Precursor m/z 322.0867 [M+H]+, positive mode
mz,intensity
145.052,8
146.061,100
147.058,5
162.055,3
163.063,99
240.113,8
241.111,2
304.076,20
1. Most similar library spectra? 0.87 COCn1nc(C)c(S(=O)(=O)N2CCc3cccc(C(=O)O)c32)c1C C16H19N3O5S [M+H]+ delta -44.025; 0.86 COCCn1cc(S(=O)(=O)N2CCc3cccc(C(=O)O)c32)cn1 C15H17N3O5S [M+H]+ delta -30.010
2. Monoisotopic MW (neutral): 321.0783
3. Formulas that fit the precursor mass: C14H13ClFN5O (+0.5 ppm), C13H13FN5O2P (+1.0 ppm), C9H18F2NO7P (+1.6 ppm), C14H15N3O4S (+3.4 ppm); 72 CHNOPSFCl formulas within 10 ppm
4. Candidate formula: C14H15N3O4S
5. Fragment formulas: 304.076 C14H14N3O3S+; 163.063 C9H9NO2+; 146.061 C9H8NO+
6. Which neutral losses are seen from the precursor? H2O (water) to 304.076
7. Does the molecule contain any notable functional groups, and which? carboxylic acid, aniline nitrogen, sulfonamide, benzene ring, pyrazole
8. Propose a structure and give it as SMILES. Cc1c(S(=O)(=O)N2CCc3cccc(C(=O)O)c32)cnn1C
9. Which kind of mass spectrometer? Bruker timsTOF Pro 2
10. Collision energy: 20 eV
